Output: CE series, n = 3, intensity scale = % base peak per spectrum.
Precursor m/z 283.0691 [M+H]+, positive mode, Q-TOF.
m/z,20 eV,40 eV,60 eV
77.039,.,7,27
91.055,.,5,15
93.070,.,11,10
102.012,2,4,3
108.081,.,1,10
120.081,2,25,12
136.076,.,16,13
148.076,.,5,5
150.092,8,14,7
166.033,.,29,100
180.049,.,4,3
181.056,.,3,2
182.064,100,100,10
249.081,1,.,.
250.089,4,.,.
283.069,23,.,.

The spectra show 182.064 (C9H12NOS+) as the strongest signal at low energy, with 166.033 (C8H8NOS+) taking its place at high energy.
{"fragments": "182.064 C9H12NOS+; 166.033 C8H8NOS+; 150.092 C9H12NO+; 136.076 C8H10NO+; 120.081 C8H10N+; 108.081 C7H10N+; 91.055 C7H7+", "formula": "C11H14N4OS2", "smiles": "COc1c(C)cnc(CSc2nnc(N)s2)c1C"}
